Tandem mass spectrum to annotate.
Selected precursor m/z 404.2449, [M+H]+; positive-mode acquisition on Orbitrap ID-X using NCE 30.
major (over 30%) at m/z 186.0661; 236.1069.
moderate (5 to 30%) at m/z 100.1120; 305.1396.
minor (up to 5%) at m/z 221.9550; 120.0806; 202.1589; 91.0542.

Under [M+H]+, neutral M equals 404.2449 - 1.0073 = 403.2376 Da.
Mass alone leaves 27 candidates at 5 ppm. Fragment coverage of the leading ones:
C16H31ClFN9 +0.3 ppm, 98%
C24H29N5O +1.0 ppm, 98%
C21H30FN5O2 -1.8 ppm, 61%
Coverage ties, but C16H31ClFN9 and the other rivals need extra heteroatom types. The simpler C24H29N5O is right (+1.0 ppm; RDBE 13).
MS2 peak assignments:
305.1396 C18H17N4O+, loss of C6H13N
236.1069 C16H14NO+, loss of C8H16N4
186.0661 C10H8N3O+, loss of C14H22N2
100.1120 C6H14N+, loss of C18H16N4O
Fragment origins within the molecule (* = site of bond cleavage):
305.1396 *C(CNC(=O)c1ccccc1Cn1cncn1)c1ccccc1
236.1069 *Cc1ccccc1C(=O)NCC(*)c1ccccc1
186.0661 *C(=O)c1ccccc1Cn1cncn1
100.1120 *N1CCC(C)CC1
Confirmed: CC1CCN(C(CNC(=O)c2ccccc2Cn2cncn2)c2ccccc2)CC1 (C24H29N5O).
